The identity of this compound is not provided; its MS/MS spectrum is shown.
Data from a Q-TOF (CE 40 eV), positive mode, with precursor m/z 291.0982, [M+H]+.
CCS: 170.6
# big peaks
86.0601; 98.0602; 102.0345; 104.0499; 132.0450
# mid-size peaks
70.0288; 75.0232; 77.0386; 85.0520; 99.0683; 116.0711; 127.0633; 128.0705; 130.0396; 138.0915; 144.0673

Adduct [M+H]+ -> M = 291.0982 - 1.0073 = 290.0909 Da
The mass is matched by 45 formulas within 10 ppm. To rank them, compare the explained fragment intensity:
C14H14N2O5 +2.2 ppm, 95%
C8H15N6O4P +5.8 ppm, 95%
C12H11FN6O2 -6.3 ppm, 95%
C13H15N4O2P -8.1 ppm, 95%
Tied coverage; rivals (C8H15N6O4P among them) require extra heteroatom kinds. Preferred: C14H14N2O5, +2.2 ppm, RDBE 9.
Fragment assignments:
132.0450 C8H6NO+, loss of C6H9NO4
104.0499 C7H6N+, loss of C7H9NO5
102.0345 C7H4N+, loss of C7H11NO5
98.0602 C5H8NO+, loss of C9H7NO4
86.0601 C4H8NO+, loss of C10H7NO4
Product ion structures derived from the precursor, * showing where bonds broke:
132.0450 *COc1ccc(C#N)cc1
104.0499 *c1ccc(C#N)cc1
102.0345 *c1ccc(C#N)cc1
86.0601 *C1CN(*)CCO1
Final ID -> N#Cc1ccc(OCC(=O)N2CCOC(C(=O)O)C2)cc1 | C14H14N2O5
Stereoisomers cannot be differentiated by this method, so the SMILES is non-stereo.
